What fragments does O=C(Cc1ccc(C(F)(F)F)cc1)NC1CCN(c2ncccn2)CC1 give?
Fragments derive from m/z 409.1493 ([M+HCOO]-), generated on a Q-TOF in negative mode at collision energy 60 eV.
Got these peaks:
159.0430 100
185.0223 24
164.0305 7
165.0167 4
200.0344 4
165.0227 3
